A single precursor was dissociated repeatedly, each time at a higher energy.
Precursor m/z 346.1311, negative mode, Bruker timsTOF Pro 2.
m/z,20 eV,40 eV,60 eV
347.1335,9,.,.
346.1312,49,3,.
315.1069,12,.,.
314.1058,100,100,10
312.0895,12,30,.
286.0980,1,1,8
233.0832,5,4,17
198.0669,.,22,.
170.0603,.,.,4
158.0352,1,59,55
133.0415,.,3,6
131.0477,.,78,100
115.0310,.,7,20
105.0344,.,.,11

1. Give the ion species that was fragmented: [M-H]-
2. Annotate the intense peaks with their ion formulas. 314.1058 C18H12N5O-; 312.0895 C18H10N5O-; 198.0669 C11H8N3O-; 115.0310 C7H3N2-; 105.0344 C7H5O-
3. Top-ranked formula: C19H17N5O2
4. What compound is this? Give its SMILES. COc1ccccc1-c1nn(C)cc1C(=O)Nc1cccc2cn[nH]c12
